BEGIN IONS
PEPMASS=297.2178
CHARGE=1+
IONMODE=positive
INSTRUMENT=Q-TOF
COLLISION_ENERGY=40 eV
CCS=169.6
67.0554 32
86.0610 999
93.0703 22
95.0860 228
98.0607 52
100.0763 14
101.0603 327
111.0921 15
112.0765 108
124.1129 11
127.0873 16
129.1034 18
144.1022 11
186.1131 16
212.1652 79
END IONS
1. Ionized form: [M+H]+
2. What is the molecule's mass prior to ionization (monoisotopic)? 296.2100
3. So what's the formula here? C16H28N2O3
4. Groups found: ester, amide, methoxy, tertiary amine, piperazine
5. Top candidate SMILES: C1CN(C(C)=O)C2(CCCCC2)CN1CCCC(=O)OC
